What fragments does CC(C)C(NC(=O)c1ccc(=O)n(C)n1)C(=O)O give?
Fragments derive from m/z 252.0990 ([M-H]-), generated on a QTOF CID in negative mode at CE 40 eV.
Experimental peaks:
**LARGE, >30%** 139.051; 138.044; 124.028; 148.051; 123.020; 108.032
**MEDIUM, 5-30%** 165.054; 151.086
CCS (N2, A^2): 162.4
